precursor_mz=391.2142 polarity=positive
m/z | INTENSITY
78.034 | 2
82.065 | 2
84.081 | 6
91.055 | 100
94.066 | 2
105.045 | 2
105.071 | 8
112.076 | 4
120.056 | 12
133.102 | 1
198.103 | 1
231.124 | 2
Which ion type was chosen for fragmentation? [M+H]+. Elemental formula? C23H26N4O2. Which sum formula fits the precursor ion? C23H27N4O2+. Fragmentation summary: 120.056 C6H6N3+; 112.076 C6H10NO+; 91.055 C7H7+; 84.081 C5H10N+. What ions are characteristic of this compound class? 91.055 = benzyl/tropylium, 84.081 = tetrahydropyridinium (piperidine type). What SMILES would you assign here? CC(C)C(C(=O)N1CCC(c2nc(-c3ccccn3)no2)CC1)c1ccccc1. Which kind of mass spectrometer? Bruker timsTOF Pro 2. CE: 60 eV. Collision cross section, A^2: 182.6.
